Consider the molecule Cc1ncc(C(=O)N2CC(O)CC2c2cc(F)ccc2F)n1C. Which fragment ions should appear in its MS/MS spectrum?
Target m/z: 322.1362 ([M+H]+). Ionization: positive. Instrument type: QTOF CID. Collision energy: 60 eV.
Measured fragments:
Mid, 5 to 30% | 81.0452 101.0389 110.0841 121.0452 122.0717 123.0558 125.0717 152.0822 182.0931
High, over 30% | 95.0608 96.0685 97.0765
CCS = 169.6
